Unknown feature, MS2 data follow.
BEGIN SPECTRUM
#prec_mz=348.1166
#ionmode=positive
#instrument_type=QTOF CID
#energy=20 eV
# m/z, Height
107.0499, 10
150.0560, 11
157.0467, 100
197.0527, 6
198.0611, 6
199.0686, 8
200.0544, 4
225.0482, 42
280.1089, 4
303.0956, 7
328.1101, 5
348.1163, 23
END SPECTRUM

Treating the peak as [M+H]+ leaves a neutral of 348.1166 - 1.0073 = 347.1093 Da.
81 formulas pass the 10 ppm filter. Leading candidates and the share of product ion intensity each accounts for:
C14H16F3N3O4 +0.1 ppm, 100%
C15H20F2NO4P -1.4 ppm, 100%
C10H15F2N9OS +1.4 ppm, 100%
C17H15F2N3O3 +3.4 ppm, 98%
Tie-break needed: C17H15F2N3O3 = C14H16F3N3O4 on fragment coverage. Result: C17H15F2N3O3 (+3.4 ppm, RDBE 11).
Peak-by-peak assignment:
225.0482 C10H7F2N2O2+, loss of C7H9NO
199.0686 C9H9F2N2O+, loss of C8H7NO2
198.0611 C9H8F2N2O+, loss of C8H8NO2
197.0527 C9H7F2N2O+, loss of C8H9NO2
157.0467 C8H7F2O+, loss of C9H9N3O2
Record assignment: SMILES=FC(F)Oc1ccc(Cc2noc(-c3noc4c3CCCC4)n2)cc1; formula=C17H15F2N3O3
